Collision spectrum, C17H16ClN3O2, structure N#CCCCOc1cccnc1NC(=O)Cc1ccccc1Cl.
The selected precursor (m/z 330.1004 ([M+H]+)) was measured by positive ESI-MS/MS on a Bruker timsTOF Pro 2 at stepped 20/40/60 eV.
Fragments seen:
330.102:100 312.091:6 178.098:55 161.071:4 125.016:38 111.056:33 110.048:15 94.029:5 93.045:4 89.039:2
Collision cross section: 172.7
